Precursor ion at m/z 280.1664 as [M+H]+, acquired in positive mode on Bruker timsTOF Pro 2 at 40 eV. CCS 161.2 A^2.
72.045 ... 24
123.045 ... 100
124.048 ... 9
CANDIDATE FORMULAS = C12H26NO4P (-2.9 ppm), C14H21N3O3 (+3.0 ppm), C8H22N7O2P (+6.7 ppm), C11H25N3O3S (-9.1 ppm); 12 CHNOPSFCl formulas within 10 ppm
FORMULA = C14H21N3O3
GROUPS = amide; urea; piperazine; furan
SMILES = o1c(CC)ccc1C(=O)N1CCN(C(=O)N(C)C)CC1
